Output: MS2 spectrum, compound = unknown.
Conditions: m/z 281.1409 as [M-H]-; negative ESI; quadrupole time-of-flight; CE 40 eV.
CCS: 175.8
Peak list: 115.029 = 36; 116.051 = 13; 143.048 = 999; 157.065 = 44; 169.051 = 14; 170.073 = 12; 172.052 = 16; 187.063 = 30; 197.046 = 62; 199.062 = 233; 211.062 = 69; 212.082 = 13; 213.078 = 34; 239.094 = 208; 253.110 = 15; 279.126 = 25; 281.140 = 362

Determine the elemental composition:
C16H18N4O
Canonical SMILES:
O=C(c1cccc(-c2ncn[nH]2)c1)N1CCCC1C1CC1
